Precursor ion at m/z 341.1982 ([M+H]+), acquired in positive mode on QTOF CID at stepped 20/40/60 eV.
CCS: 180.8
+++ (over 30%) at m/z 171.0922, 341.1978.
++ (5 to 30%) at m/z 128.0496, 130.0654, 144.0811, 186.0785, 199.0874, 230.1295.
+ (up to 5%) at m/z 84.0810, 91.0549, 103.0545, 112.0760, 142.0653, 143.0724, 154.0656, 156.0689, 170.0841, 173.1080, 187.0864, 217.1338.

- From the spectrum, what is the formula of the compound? C19H24N4O2
- Enter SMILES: CN1CC(N(C)C(=O)c2cc(N(C)C)nc3ccccc23)CCC1=O
- Can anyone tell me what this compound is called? 2-(dimethylamino)-N-methyl-N-(1-methyl-6-oxopiperidin-3-yl)quinoline-4-carboxamide
